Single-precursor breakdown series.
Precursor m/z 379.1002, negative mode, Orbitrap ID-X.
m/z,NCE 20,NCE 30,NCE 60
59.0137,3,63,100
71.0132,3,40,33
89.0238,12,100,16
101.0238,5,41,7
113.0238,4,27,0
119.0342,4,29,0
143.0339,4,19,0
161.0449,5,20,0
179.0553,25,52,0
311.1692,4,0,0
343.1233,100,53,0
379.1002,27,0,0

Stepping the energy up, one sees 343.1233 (C12H23O11-) lose its lead to 59.0137 (C2H3O2-).
- Which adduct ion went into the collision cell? [M+Cl]-
- Major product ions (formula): 343.1233 C12H23O11-; 179.0553 C6H11O6-; 161.0449 C6H9O5-; 143.0339 C6H7O4-; 119.0342 C4H7O4-; 113.0238 C5H5O3-; 101.0238 C4H5O3-; 89.0238 C3H5O3-
- Elemental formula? C12H24O11
- Compound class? Fatty Acyls / Fatty acyl glycosides
- Classify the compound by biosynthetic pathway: Carbohydrates; Saccharides
- SMILES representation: OCC(O)C(O)C(OC1OC(CO)C(O)C(O)C1O)C(O)CO
- Literature-reported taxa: Helianthus annuus
